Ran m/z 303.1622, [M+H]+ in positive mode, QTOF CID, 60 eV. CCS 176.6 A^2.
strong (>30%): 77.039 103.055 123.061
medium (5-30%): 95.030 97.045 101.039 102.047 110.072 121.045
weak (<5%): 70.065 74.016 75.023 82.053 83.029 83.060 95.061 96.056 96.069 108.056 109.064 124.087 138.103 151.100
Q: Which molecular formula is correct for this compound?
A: C16H19FN4O
Q: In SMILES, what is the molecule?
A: Cc1ccc(F)cc1CN1CCN(c2cnn(C)c2)C(=O)C1
